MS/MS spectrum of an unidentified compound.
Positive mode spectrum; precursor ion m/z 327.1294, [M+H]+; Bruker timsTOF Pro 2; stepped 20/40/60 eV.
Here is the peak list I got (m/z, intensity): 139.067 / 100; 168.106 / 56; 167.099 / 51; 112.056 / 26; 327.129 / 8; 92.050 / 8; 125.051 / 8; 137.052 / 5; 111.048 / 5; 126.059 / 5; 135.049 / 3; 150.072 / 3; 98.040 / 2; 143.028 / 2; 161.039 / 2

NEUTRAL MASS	326.1213
PRECURSOR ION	C14H20FN4O2S+
FORMULA	C14H19FN4O2S
RDBE	7
SMILES	CCCNc1cccc(F)c1NS(=O)(=O)c1cn(C)c(C)n1
